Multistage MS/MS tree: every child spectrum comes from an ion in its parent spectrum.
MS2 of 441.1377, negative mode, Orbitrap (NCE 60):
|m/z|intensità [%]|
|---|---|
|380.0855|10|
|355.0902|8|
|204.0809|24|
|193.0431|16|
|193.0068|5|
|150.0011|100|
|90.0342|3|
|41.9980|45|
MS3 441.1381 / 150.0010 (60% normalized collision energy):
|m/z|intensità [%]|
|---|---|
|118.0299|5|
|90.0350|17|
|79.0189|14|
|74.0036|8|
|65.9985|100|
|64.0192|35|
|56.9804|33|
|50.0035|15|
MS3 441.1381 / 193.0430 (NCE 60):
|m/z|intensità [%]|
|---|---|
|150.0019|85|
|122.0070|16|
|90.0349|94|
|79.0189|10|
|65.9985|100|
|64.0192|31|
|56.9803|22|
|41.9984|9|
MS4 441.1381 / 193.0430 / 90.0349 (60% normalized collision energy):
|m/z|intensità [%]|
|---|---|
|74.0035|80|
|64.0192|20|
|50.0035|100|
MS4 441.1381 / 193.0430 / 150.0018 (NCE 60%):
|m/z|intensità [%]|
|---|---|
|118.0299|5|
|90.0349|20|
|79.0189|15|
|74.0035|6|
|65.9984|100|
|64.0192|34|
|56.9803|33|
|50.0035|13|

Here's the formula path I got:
C25H21N4O2S-, minus C18H17N3O gives C7H4NOS-
C25H21N4O2S-, minus C16H12N2O gives C9H9N2OS-, minus C2H5N gives C7H4NOS-
adduct	[M-H]-
formula	C25H22N4O2S
smiles	N1(C)CCc2c(sc(NC(=O)c3cc(-c4ccccc4)nc4ccccc34)c2C(N)=O)C1
